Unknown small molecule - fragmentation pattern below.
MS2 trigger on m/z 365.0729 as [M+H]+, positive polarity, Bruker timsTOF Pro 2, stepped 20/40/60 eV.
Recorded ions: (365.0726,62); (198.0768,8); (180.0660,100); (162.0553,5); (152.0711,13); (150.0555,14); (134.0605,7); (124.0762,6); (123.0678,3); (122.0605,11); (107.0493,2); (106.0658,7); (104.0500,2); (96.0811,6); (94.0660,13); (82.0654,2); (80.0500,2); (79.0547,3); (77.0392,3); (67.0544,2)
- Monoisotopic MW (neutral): 364.0648
- Precursor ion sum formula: C17H18ClN2O3S+
- Write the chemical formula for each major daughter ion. 180.0660 C9H10NO3+, 152.0711 C8H10NO2+, 150.0555 C8H8NO2+, 122.0605 C7H8NO+, 94.0660 C6H8N+
- Label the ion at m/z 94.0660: C6H8N+
- Precursor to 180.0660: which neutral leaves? C8H8ClNS
- Characteristic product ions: 77.0392 = phenyl
- Assigned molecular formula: C17H17ClN2O3S
- Calc. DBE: 10
- Functional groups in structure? amide, thioether, benzene ring, aryl chloride
- Deduced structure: O=C(c1coc(C2CCOCC2)n1)N1CCSc2ccc(Cl)cc21
